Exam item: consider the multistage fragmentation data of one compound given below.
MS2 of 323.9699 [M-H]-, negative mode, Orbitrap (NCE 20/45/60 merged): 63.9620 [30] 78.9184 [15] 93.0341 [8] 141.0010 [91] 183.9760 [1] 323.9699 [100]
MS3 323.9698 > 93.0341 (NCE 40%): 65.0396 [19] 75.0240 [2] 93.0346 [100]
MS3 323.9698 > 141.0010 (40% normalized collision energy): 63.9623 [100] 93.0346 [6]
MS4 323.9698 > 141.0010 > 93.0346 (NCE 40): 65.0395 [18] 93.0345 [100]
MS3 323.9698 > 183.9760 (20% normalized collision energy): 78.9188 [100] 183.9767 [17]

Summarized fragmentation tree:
C13H11BrNO2S- -(C7H6BrN)-> C6H5O2S- -(OS)-> C6H5O-
C13H11BrNO2S- -(C6H4O2S)-> C7H7BrN-
formula	C13H12BrNO2S
name	N-(4-bromo-2-methylphenyl)benzenesulfonamide
smiles	c1cc(Br)cc(C)c1NS(=O)(=O)c1ccccc1
